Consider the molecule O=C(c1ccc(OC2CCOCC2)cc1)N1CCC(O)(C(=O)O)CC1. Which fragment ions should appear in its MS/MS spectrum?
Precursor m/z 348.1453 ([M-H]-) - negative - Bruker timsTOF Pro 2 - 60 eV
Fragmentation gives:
136.040  1.00, 148.040  0.78, 92.028  0.60, 93.035  0.35, 218.081  0.15, 120.022  0.14, 177.094  0.11, 118.030  0.10, 69.036  0.09, 160.036  0.09, 177.075  0.08, 220.098  0.08, 182.060  0.07, 131.051  0.07, 144.046  0.06, 220.085  0.06, 221.097  0.05, 202.090  0.05, 220.115  0.04, 119.052  0.03
Ion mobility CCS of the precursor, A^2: 208.7
